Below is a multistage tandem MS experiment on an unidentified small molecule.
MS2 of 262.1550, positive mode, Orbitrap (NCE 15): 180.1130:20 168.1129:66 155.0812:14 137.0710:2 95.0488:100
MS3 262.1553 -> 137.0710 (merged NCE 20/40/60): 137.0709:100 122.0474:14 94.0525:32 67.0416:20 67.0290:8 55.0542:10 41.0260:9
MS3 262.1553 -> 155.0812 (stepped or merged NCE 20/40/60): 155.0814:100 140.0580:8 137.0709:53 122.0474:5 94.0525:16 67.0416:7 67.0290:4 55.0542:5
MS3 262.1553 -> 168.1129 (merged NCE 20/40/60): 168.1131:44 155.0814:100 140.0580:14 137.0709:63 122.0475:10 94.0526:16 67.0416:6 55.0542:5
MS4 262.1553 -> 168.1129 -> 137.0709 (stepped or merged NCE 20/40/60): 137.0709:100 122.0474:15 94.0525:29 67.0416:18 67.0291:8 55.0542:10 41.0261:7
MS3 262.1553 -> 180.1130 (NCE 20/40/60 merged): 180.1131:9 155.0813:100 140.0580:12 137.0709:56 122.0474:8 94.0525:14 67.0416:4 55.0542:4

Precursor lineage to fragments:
C14H20N3O2+ -(C7H11NO)-> C7H9N2O+
C14H20N3O2+ -(C6H6O)-> C8H14N3O+ -(CH5N)-> C7H9N2O+
C14H20N3O2+ -(C5H6O)-> C9H14N3O+
Q: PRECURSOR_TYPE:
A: [M+H]+
Q: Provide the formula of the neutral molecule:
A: C14H19N3O2
Q: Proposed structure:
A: Cc1ccc(CN(C)C(=O)c2cc(C(C)C)[nH]n2)o1
